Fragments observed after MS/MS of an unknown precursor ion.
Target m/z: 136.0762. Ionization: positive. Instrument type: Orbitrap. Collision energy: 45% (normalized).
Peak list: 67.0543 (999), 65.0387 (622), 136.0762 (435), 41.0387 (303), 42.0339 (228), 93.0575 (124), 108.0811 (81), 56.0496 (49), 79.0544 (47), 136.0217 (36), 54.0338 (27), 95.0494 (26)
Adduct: [M+H-H2O]+
Precursor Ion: C8H10NO+
Fragments: 108.0811 C7H10N+; 93.0575 C6H7N+; 79.0544 C6H7+
Formula: C8H11NO2
Groups: carboxylic acid
Smiles: Cc1cc(C(=O)O)c(C)n1C
